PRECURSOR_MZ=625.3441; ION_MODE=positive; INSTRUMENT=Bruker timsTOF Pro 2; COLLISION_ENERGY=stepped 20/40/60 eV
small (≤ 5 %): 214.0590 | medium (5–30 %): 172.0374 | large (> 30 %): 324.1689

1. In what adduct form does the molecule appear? [2M+Na]+
2. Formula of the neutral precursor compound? C17H23N3O2
3. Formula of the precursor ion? C34H46N6NaO4+
4. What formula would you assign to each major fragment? 324.1689 C17H23N3NaO2+
5. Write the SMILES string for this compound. Cc1ccn(Cc2nc(C3CC(C)CC(C)C3)no2)c(=O)c1
